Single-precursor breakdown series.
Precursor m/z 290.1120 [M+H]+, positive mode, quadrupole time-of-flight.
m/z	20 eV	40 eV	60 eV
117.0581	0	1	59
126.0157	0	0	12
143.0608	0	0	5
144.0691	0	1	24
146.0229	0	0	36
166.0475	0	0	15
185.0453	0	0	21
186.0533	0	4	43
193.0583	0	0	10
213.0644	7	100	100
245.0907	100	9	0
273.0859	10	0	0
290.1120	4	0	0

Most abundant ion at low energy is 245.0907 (C11H12F3N2O+); at high energy it is 213.0644 (C10H8F3N2+).
Q: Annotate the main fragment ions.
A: 273.0859 C12H12F3N2O2+; 245.0907 C11H12F3N2O+; 213.0644 C10H8F3N2+; 186.0533 C9H7F3N+; 185.0453 C9H6F3N+
Q: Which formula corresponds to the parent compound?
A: C12H14F3N3O2
Q: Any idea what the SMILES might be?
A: COC1CC(C(N)=O)N(c2ccc(C(F)(F)F)cn2)C1
